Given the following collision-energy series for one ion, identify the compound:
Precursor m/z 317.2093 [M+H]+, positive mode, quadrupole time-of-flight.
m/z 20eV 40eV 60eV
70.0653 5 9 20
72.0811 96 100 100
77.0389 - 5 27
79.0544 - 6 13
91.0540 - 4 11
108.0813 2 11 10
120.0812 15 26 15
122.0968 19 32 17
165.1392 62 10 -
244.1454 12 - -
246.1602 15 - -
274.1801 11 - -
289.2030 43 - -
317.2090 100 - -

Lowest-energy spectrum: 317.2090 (C16H25N6O+) on top. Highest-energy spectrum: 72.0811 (C4H10N+) on top.
What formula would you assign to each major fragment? 72.0811 C4H10N+, 70.0653 C4H8N+
Give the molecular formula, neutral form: C16H24N6O
Proposed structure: CN(C)CCn1nnc2c1CC(c1nc(C3(C)CC3)no1)CC2
